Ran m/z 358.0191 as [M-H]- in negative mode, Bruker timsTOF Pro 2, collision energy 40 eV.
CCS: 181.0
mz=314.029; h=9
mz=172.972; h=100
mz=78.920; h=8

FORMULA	C16H14BrN3O2
FRAGMENTS	314.029 C15H13BrN3-; 172.972 C5H6BrN2-; 78.920 Br-
DIAGNOSTIC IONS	78.920 = bromide
GROUPS	carboxylic acid, benzene ring, pyridine, pyrazole, aryl bromide
SMILES	O=C(O)c1cc(Cn2nc(C)c(Br)c2C)nc2ccccc12
